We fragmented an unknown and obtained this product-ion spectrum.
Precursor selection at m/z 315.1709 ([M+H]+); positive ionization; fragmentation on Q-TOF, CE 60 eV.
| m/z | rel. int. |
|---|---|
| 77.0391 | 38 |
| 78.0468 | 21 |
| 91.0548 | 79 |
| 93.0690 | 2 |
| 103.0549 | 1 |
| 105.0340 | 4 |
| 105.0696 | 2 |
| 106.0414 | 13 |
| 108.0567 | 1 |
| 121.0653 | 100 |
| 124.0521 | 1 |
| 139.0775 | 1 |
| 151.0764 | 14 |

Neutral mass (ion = [M+H]+): 315.1709 - 1.0073 = 314.1636 Da.
Accurate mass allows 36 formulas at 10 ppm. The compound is C18H22N2O3 (+1.8 ppm, 9 rings plus double bonds).
Explained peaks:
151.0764 C9H11O2+, loss of C9H12N2O
121.0653 C8H9O+, loss of C10H14N2O2; methoxybenzyl
91.0548 C7H7+, loss of C11H16N2O3; benzyl/tropylium
78.0468 C6H6+, loss of C12H17N2O3
77.0391 C6H5+, loss of C12H18N2O3; phenyl
Formula C18H22N2O3 - structure COc1ccc(CNC(=O)NCCc2ccccc2)c(OC)c1.
